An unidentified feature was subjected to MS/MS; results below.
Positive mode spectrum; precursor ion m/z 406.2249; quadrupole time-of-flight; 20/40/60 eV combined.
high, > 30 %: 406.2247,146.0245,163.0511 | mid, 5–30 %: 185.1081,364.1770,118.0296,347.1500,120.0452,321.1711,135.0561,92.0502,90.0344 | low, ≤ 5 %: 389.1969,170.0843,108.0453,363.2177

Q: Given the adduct [M+H]+, what is the neutral mass? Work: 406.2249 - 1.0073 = 405.2176 Da.
10 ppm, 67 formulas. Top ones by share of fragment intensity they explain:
C21H32N3O3P -1.2 ppm, 100%
C22H32ClN3O2 -1.7 ppm, 100%
C23H27N5O2 +2.8 ppm, 100%
Result: C23H27N5O2 (+2.8 ppm, RDBE 13). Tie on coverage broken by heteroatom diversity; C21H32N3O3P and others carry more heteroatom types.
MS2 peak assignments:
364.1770 C20H22N5O2+, loss of propene (C3H6)
185.1081 C12H13N2+, loss of C11H15N3O2
163.0511 C8H7N2O2+, loss of C15H21N3
146.0245 C8H4NO2+, loss of C15H24N4
118.0296 C7H4NO+, loss of C16H24N4O
Fragment-to-structure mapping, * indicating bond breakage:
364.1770 *n1c(C2CCCN(C(=O)c3cccc(NC(N)=O)c3)C2)nc2ccccc21
163.0511 *C(=O)c1cccc(NC(N)=O)c1
146.0245 *C(=O)Nc1cccc(C(*)=O)c1
The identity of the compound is CC(C)n1c(C2CCCN(C(=O)c3cccc(NC(N)=O)c3)C2)nc2ccccc21, formula C23H27N5O2.
